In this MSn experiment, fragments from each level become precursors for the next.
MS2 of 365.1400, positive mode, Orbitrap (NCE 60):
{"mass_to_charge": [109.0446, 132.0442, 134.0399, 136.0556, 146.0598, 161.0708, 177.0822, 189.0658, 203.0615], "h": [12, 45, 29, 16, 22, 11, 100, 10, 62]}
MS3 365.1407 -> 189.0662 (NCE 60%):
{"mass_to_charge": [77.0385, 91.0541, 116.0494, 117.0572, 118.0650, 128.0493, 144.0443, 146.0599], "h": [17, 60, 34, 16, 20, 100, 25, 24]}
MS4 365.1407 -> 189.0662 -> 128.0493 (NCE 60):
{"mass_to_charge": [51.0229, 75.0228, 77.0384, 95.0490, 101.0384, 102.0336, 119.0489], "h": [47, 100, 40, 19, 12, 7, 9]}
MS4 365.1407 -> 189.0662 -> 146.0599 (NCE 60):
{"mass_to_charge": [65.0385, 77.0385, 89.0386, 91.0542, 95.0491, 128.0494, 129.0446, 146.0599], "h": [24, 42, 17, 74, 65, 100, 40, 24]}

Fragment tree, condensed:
C20H18FN4O2+ -(C10H9FN2)-> C10H9N2O2+ -(CH3NO2)-> C9H6N+
C20H18FN4O2+ -(C10H9FN2)-> C10H9N2O2+ -(CHNO)-> C9H8NO+
1. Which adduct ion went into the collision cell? [M+H]+
2. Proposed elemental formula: C20H17FN4O2
3. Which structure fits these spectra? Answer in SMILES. Cn1nc(-c2ccc(F)cc2)cc1C(=O)Nc1ccc2c(c1)C(=O)NCC2
